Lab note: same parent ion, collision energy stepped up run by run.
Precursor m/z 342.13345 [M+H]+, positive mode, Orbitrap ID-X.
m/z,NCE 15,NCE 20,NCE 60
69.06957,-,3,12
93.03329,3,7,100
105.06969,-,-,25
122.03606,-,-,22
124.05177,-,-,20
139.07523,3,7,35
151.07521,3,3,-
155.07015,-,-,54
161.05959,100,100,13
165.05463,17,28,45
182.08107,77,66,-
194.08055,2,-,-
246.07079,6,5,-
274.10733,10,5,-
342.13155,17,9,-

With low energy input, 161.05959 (C10H9O2+) is the prominent product ion; with high energy input, 93.03329 (C6H5O+) is.
{"fragments": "182.08107 C9H12NO3+; 165.05463 C9H9O3+; 161.05959 C10H9O2+; 139.07523 C8H11O2+; 124.05177 C7H8O2+; 122.03606 C7H6O2+; 105.06969 C8H9+; 93.03329 C6H5O+", "formula": "C19H19NO5", "smiles": "COc1cc(OC)cc(C(=O)NCC(c2ccco2)c2ccco2)c1"}
